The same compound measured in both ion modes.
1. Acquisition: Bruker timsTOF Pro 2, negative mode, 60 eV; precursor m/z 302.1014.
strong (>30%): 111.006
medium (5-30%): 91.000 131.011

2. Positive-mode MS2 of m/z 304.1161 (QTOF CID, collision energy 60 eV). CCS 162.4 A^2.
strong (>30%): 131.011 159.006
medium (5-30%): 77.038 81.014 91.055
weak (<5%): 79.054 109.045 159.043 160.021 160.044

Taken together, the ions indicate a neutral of 303.1087 from 302.1014 as [M-H]-; 303.1088 from 304.1161 as [M+H]+.
Identify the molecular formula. C14H16F3NO3
Main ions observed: from the [M+H]+ precursor, 159.006 C7H2F3O+, 131.011 C6H2F3+, 91.055 C7H7+, 79.054 C6H7+, 77.038 C6H5+
Give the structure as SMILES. O=C(NCC1(CCO)CCOC1)c1cc(F)c(F)c(F)c1
